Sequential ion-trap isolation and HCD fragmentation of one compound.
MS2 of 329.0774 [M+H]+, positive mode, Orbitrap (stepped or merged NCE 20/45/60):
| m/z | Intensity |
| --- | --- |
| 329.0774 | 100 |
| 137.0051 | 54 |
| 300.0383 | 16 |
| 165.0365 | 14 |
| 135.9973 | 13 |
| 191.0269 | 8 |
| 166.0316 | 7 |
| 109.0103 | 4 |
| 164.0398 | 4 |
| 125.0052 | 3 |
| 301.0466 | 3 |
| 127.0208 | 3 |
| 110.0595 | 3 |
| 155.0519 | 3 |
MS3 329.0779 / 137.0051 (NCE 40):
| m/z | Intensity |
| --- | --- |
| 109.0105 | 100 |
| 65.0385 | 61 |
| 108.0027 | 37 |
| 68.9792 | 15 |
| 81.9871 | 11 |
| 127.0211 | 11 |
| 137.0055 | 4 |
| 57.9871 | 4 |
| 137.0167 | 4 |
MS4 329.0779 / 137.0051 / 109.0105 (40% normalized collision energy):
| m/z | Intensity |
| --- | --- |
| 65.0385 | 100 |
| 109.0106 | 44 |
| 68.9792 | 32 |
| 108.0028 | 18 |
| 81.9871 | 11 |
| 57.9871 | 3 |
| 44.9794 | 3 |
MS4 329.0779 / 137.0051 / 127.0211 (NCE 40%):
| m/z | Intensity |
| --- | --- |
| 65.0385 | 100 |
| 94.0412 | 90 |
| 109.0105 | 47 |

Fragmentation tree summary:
C17H17N2OS2+, minus C10H12N2S gives C7H5OS+, minus CO gives C6H5S+
State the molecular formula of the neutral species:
C17H16N2OS2
In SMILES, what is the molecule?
c1(NC(=O)c2cccc(SCC)c2)ccc2nc(C)sc2c1
